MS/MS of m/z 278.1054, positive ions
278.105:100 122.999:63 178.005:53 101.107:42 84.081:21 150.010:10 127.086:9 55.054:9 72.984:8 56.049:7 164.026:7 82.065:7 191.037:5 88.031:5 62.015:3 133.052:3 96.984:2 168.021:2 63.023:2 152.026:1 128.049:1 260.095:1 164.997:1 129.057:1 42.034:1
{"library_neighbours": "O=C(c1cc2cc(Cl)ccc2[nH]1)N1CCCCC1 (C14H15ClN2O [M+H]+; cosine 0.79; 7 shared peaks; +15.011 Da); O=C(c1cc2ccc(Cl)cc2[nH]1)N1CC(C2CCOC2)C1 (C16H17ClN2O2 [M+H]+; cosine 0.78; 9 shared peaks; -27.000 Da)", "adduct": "[M+H]+", "formula": "C14H16ClN3O", "rdbe": "8", "smiles": "c1c(C(=O)NCC2CCNC2)[nH]c2ccc(Cl)cc12", "instrument": "Orbitrap ID-X, MSn scans merged into one pseudo-MS2", "collision_energy": "NCE 20/40/45/60 merged"}
